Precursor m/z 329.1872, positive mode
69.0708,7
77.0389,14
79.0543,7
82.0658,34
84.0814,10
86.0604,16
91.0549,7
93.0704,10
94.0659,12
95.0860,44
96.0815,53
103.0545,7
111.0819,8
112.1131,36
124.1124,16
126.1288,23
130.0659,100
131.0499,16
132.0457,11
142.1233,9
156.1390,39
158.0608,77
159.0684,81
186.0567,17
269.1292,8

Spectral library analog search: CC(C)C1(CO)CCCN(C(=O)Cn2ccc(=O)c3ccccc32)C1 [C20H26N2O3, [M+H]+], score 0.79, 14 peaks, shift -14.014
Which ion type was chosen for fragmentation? [M+H]+
Formulas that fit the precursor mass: C12H24N8OS (+1.7 ppm), C19H24N2O3 (+3.8 ppm), C9H28N8OS2 (-8.6 ppm); 37 CHNOPSFCl formulas within 10 ppm
What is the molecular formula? C19H24N2O3
Label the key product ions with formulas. 159.0684 C10H9NO+, 158.0608 C10H8NO+, 156.1390 C9H18NO+, 130.0659 C9H8N+, 112.1131 C7H14N+, 96.0815 C6H10N+, 95.0860 C7H11+, 82.0658 C5H8N+
Best-matching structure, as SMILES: C(C(=O)N1CCC(CO)(CCC)C1)n1ccc(=O)c2ccccc21
Instrument: Bruker timsTOF Pro 2
Which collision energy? 60 eV
